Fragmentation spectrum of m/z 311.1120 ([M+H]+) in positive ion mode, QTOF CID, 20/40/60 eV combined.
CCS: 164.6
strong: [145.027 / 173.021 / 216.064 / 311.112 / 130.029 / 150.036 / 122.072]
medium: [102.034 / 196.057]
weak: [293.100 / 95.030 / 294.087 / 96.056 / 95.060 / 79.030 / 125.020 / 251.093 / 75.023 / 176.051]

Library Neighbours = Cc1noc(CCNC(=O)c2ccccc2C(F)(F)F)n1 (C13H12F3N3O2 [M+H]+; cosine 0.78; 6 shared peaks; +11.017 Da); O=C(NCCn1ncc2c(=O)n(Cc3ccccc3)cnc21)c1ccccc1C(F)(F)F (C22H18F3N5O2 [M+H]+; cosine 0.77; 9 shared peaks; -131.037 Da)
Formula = C14H13F3N4O
Smiles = O=C(NCCNc1cnccn1)c1ccccc1C(F)(F)F
